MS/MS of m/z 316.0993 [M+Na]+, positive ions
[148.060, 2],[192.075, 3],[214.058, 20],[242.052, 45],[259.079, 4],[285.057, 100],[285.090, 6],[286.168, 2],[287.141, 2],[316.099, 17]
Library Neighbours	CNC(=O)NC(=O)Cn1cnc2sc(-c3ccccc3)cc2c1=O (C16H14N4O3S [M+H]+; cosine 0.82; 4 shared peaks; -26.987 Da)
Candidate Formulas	C10H14F3N5O2 (+0.4 ppm), C11H19NO8 (-3.4 ppm), C9H18F3NO6 (+5.0 ppm), C9H19ClF3N3O2 (-5.8 ppm), C10H17F2N5OS (-7.2 ppm); 25 CHNOPSFCl formulas within 10 ppm
Formula	C10H14F3N5O2
Smiles	CNC(=O)NC(=O)C(C)Nc1ccn(CC(F)(F)F)n1
Name	3-methyl-1-(2-{[1-(2,2,2-trifluoroethyl)-1H-pyrazol-3-yl]amino}propanoyl)urea
Instrument	Bruker timsTOF Pro 2
Collision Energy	20/40/60 eV combined
Ccs	245.2
